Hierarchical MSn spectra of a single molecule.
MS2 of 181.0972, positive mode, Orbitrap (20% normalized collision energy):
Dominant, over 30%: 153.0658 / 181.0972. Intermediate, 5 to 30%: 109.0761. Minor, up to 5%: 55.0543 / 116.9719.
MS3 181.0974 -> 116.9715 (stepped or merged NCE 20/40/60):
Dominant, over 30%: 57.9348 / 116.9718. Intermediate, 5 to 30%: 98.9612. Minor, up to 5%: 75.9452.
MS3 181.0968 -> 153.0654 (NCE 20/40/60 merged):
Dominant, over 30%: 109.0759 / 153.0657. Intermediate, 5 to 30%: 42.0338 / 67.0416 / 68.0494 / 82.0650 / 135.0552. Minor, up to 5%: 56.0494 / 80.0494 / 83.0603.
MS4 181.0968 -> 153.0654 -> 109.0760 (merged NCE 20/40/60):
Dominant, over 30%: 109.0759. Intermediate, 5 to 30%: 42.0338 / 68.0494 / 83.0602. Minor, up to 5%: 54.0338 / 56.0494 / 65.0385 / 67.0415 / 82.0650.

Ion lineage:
C9H13N2O2+ -(C2H4)-> C7H9N2O2+ -(CO2)-> C6H9N2+
adduct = [M+H]+
formula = C9H12N2O2
smiles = Cn1ncc(C(=O)O)c1C1CCC1
